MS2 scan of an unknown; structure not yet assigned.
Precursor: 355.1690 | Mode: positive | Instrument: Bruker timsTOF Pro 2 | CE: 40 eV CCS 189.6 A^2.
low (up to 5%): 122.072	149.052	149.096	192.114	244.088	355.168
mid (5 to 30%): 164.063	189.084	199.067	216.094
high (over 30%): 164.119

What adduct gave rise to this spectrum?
[M+H]+
What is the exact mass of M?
354.1604
Precursor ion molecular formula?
C18H20FN6O+
Assign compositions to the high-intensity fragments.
216.094 C12H11FN3+; 199.067 C12H8FN2+; 189.084 C11H10FN2+; 164.063 C8H7FN3+
What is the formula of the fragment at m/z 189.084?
C11H10FN2+
From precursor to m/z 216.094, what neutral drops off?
C6H9N3O
Top-ranked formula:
C18H19FN6O
rdbe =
12
List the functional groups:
lactam; aniline nitrogen; benzene ring; pyrazole; pyrimidine; aryl fluoride
Give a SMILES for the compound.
Cc1cc(N2CCCC(Nc3ncnc4c(F)cccc34)C2=O)n(C)n1
